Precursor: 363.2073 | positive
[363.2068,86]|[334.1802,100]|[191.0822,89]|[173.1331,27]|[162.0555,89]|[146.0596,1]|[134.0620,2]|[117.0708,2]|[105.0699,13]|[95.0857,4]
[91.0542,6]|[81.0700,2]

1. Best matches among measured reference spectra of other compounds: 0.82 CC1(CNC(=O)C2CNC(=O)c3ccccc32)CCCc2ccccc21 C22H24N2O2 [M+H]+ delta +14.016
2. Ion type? [M+H]+
3. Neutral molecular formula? C23H26N2O2
4. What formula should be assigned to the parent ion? C23H27N2O2+
5. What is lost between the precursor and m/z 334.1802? CH3N
6. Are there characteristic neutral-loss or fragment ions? 91.0542 = benzyl/tropylium
7. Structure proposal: CC1(c2ccccc2)CCC(NC(=O)C2CNC(=O)c3ccccc32)CC1
8. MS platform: Bruker timsTOF Pro 2
9. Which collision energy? 20 eV
10. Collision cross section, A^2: 197.1
